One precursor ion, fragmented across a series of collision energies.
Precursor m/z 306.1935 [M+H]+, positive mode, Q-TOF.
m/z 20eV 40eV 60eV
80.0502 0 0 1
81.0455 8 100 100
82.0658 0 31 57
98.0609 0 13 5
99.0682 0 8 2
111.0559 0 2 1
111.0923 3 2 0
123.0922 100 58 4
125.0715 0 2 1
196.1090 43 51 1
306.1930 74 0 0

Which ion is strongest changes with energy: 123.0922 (C7H11N2+) at the low end, 81.0455 (C4H5N2+) at the high end.
{"fragments": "196.1090 C9H14N3O2+; 123.0922 C7H11N2+; 98.0609 C5H8NO+; 82.0658 C5H8N+; 81.0455 C4H5N2+", "formula": "C15H23N5O2", "smiles": "CC(C)n1ccnc1CN1CC(O)C(Oc2cnn(C)c2)C1"}
